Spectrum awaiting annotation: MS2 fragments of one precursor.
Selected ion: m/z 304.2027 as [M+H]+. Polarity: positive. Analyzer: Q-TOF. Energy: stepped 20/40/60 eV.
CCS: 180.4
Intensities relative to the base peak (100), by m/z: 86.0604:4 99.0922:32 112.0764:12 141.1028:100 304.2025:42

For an [M+H]+ ion, the uncharged species has mass 304.2027 - 1.0073 = 303.1954 Da.
Elemental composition C17H25N3O2 (+2.5 ppm, RDBE 7), picked from 10 formulas within 10 ppm.
Taking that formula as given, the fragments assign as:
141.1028 C7H13N2O+, loss of C10H13NO
112.0764 C6H10NO+, loss of C11H16N2O
99.0922 C5H11N2+, loss of C12H15NO2
86.0604 C4H8NO+, loss of C13H18N2O
Hit: 3-(4-acetylpiperazin-1-yl)-N-(2,3-dimethylphenyl)propanamide, C17H25N3O2, C(C)(=O)N1CCN(CCC(=O)Nc2cccc(C)c2C)CC1
